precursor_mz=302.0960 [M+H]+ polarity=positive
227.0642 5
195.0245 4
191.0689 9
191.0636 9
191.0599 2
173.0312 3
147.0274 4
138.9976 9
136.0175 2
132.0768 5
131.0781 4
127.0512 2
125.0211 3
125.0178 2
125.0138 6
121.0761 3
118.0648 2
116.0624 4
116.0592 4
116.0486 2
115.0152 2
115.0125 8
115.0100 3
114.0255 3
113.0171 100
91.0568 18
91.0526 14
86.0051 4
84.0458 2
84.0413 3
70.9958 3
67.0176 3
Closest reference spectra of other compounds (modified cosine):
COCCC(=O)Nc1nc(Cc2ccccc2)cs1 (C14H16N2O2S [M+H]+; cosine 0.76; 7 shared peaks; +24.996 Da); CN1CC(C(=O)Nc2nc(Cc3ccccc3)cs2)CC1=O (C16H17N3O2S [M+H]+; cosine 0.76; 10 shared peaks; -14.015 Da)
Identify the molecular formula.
C15H15N3O2S
Parent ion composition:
C15H16N3O2S+
Peak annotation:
227.0642 C13H11N2S+, 191.0636 C10H11N2S+, 138.9976 C5H3N2OS+, 113.0171 C4H5N2S+, 91.0526 C7H7+
Please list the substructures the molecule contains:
amide, lactam, benzene ring, thiazole
Deduced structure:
O=C1CC(C(=O)Nc2nc(Cc3ccccc3)cs2)CN1
Which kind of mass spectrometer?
Bruker timsTOF Pro 2
Energy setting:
60 eV
Collision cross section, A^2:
171.5
